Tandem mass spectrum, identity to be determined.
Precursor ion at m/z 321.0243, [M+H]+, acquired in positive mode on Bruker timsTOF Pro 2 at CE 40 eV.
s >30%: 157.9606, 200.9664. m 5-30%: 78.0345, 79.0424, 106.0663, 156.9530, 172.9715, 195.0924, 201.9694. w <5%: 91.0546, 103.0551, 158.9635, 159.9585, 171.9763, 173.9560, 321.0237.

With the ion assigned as [M+H]+, the free molecule has mass 321.0243 - 1.0073 = 320.0170.
Elemental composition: C14H13BrN2O2, +3.1 ppm, RDBE 9.
Fragment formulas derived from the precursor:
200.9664 C6H6BrN2O+, loss of C8H8O
195.0924 C13H11N2+, loss of CH3BrO2
172.9715 C5H6BrN2+, loss of C9H8O2
157.9606 C5H5BrN+, loss of C9H9NO2
156.9530 C5H4BrN+, loss of C9H10NO2
106.0663 C7H8N+, loss of C7H6BrNO2
103.0551 C8H7+, loss of C6H7BrN2O2
79.0424 C5H5N+, loss of C9H9BrNO2
78.0345 C5H4N+, loss of C9H10BrNO2
Answer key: 3-bromo-N-(2-hydroxy-1-phenylethyl)pyridine-4-carboxamide (C14H13BrN2O2); SMILES O=C(NC(CO)c1ccccc1)c1ccncc1Br
